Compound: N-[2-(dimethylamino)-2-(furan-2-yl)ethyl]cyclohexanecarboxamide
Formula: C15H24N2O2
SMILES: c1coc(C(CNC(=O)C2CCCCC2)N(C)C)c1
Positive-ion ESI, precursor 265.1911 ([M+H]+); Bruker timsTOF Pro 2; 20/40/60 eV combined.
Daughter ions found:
82.066 65; 83.086 303; 110.061 498; 111.081 60; 220.134 999; 265.192 37
